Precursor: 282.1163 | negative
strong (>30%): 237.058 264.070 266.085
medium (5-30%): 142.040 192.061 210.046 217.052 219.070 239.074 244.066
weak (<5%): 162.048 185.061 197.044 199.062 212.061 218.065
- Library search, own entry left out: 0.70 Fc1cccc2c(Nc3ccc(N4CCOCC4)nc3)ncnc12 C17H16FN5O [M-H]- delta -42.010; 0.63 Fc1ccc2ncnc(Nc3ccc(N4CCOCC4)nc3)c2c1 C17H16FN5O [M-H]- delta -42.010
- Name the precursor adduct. [M-H]-
- Formulas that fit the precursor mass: C9H22ClN5OS (+0.8 ppm), C15H14FN5 (+0.9 ppm), C12H15F2N5O (-3.1 ppm), C10H23ClN3O2P (+6.8 ppm), C9H19ClFN5O2 (+8.6 ppm); 22 CHNOPSFCl formulas within 10 ppm
- Identify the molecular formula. C15H14FN5
- Determine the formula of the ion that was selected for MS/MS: C15H13FN5-
- Compute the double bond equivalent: 11
- Structure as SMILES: CN(C)c1ccc(Nc2ncnc3c(F)cccc23)cn1
- Instrument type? Bruker timsTOF Pro 2
- Energy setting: 60 eV
- CCS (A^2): 167.8
